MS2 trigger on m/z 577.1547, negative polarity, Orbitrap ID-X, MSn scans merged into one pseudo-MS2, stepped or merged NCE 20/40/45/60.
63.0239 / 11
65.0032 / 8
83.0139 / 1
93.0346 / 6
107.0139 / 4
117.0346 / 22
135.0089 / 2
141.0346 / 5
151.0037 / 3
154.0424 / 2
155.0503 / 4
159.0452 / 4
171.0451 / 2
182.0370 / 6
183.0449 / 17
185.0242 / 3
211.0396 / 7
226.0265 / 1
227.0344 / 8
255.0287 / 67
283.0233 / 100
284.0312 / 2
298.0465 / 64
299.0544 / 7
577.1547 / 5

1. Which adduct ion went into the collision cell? [M-H]-
2. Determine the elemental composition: C27H30O14
3. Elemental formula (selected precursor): C27H29O14-
4. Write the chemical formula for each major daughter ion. 298.0465 C16H10O6-; 283.0233 C15H7O6-; 255.0287 C14H7O5-
5. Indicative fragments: 151.0037 = flavonoid A-ring RDA ion (1,3A-)
6. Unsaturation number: 13
7. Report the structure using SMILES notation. COc1cc(O)c2c(=O)c(OC3OC(CO)C(O)C3OC3OC(C)C(O)C(O)C3O)c(-c3ccc(O)cc3)oc2c1
